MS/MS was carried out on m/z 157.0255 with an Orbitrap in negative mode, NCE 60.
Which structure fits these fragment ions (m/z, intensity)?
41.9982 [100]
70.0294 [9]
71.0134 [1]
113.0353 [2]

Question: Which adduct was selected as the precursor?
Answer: [M-H]-
Question: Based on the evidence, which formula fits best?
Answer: C5H6N2O4
Question: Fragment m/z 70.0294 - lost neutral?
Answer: C2HNO3
Question: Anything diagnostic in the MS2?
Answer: 41.9982 = cyanate
Question: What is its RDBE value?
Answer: 4
Question: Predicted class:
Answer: Organic acids and derivatives > Carboxylic acids and derivatives > Amino acids, peptides, and analogues
Question: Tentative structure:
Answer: N1C(=O)CC(C(=O)O)NC1=O
Question: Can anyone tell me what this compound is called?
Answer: L-Dihydroorotic acid
Question: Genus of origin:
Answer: Homo
